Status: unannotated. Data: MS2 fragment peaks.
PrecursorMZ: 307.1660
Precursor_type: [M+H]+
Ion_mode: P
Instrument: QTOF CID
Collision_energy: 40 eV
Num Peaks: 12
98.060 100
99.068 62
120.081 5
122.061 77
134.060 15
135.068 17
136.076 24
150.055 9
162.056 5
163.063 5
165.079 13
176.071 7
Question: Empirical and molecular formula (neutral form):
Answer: C16H22N2O4
Question: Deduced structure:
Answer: CCOCC(=O)Nc1ccc(OC2CCN(C)C2=O)cc1C
